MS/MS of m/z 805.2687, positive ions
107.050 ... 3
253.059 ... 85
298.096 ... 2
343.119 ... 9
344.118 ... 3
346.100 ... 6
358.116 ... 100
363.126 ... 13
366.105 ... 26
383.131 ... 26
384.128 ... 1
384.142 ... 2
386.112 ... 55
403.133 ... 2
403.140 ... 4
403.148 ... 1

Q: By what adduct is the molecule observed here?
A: [2M+H]+
Q: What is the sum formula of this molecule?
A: C20H17F3N4O2
Q: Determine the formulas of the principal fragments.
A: 383.131 C20H17F2N4O2+, 358.116 C19H15F3N3O+, 253.059 C12H8F3N2O+
Q: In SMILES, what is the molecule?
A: Cc1ccccc1-n1ncc(C(=O)Nc2ccc(CC(N)=O)cc2)c1C(F)(F)F
Q: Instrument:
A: Bruker timsTOF Pro 2
Q: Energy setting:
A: 60 eV
Q: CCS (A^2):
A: 290.0
